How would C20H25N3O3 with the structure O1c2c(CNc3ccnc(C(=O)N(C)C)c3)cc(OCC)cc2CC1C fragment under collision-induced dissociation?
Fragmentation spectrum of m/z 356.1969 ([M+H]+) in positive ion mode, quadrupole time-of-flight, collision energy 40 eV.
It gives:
191.107 | 100 = C12H15O2+
189.091 | 18 = C12H13O2+
163.076 | 59 = C10H11O2+
145.065 | 9 = C10H9O+
135.081 | 79 = C9H11O+
117.070 | 10 = C9H9+
107.086 | 7 = C8H11+
91.055 | 5 = C7H7+
Ion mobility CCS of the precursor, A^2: 189.6
